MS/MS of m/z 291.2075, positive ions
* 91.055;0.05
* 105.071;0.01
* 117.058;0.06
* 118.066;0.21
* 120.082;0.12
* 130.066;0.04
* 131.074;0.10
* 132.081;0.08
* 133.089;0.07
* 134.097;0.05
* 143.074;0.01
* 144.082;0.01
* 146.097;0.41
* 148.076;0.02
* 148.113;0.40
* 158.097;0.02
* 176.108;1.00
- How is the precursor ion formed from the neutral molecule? [M+H]+
- Candidate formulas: C10H26N8S (+0.4 ppm), C17H26N2O2 (+2.7 ppm), C14H30N2O2S (-8.9 ppm); 9 CHNOPSFCl formulas within 10 ppm
- MolecularFormula: C17H26N2O2
- Proposed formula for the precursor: C17H27N2O2+
- Which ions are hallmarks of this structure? 91.055 = benzyl/tropylium
- Annotated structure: OC1CCC(NCc2ccccc2N2CCOCC2)CC1
- Instrument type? Bruker timsTOF Pro 2
- Which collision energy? 40 eV
- CCS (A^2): 170.6
